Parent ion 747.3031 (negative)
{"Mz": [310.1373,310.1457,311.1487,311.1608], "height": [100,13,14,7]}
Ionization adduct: [2M-H]-. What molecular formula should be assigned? C19H20F2N4O2. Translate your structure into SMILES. CC(=O)N(C)c1ccc(NC(=O)NC2(c3c(F)cccc3F)CCC2)cn1. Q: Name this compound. N-[5-({[1-(2,6-difluorophenyl)cyclobutyl]carbamoyl}amino)pyridin-2-yl]-N-methylacetamide. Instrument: Bruker timsTOF Pro 2. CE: 40 eV. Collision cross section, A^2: 266.1.
